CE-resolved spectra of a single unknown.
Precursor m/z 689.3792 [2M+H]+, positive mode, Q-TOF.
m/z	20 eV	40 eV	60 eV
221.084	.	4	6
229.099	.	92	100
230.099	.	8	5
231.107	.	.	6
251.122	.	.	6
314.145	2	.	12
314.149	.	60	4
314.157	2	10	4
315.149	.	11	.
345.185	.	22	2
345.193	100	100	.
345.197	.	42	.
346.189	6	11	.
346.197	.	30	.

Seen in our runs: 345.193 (C18H25N4O3+) tops the low-energy scan, 229.099 (C13H13N2O2+) tops the high-energy scan.
Question: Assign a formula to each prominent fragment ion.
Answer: 345.193 C18H25N4O3+, 314.149 C17H20N3O3+, 229.099 C13H13N2O2+
Question: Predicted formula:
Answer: C18H24N4O3
Question: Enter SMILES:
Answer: CNC(=O)CCN(C)C(=O)c1ccc2c(c1)[nH]c(=O)n2C1CCCC1
